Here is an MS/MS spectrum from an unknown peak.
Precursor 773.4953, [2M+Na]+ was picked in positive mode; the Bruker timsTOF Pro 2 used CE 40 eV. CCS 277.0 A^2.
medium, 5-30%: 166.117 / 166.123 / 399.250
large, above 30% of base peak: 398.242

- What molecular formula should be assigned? C21H33N3O3
- Which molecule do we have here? 1-[(2-hydroxycyclohexyl)methyl]-3-[1-(2-methoxyphenyl)piperidin-4-yl]-1-methylurea
- Structure, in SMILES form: COc1ccccc1N1CCC(NC(=O)N(C)CC2CCCCC2O)CC1
